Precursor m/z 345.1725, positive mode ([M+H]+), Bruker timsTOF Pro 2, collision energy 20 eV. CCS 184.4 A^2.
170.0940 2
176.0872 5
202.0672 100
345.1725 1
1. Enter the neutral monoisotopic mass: 344.1649
2. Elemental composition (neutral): C18H21FN4O2
3. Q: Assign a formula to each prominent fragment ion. 202.0672 C12H9FNO+, 176.0872 C11H11FN+
4. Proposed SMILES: Cn1c(C(=O)NC2CCN(C(N)=O)CC2)ccc1-c1ccc(F)cc1
